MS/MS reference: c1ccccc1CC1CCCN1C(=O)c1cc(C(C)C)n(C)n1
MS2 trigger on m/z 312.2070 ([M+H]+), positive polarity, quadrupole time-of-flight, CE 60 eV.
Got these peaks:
91.0549: 2
93.0454: 3
107.0607: 5
108.0688: 28
136.0637: 32
151.0871: 100
